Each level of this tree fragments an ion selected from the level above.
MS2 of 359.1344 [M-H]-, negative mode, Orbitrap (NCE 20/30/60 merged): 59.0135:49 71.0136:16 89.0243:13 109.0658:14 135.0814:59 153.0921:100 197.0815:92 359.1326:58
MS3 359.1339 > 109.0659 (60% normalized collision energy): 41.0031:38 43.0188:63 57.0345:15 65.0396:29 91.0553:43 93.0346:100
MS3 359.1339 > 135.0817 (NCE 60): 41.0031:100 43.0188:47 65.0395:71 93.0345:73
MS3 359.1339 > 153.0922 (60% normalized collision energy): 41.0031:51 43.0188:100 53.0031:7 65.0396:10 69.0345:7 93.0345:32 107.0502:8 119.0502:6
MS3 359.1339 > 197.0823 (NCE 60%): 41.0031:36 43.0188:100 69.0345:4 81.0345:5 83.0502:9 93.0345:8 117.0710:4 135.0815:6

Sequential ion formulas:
C16H23O9- -(C9H14O8)-> C7H9O-
C16H23O9- -(C7H12O8)-> C9H11O-
C16H23O9- -(C7H10O7)-> C9H13O2-
C16H23O9- -(C6H10O5)-> C10H13O4-
Q: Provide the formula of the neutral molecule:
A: C16H24O9
Q: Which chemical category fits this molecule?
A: Prenol lipids / Terpene glycosides
Q: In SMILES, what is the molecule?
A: CC1CCC2C(C(=O)O)=COC(OC3OC(CO)C(O)C(O)C3O)C12
Q: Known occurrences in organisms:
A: Argylia radiata, Nepeta cataria, among others
